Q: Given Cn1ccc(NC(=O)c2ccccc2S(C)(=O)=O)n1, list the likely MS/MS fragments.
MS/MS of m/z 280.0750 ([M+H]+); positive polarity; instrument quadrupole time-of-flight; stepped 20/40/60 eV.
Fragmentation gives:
"mz","I(rel)","annotation"
"76.0316","34","C6H4+"
"81.0342","37",""
"92.0263","24",""
"104.0263","58",""
"109.0292","24",""
"151.9931","51",""
"183.0116","999","C8H7O3S+"
"262.0652","24","C12H12N3O2S+"
Collision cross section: 158.9
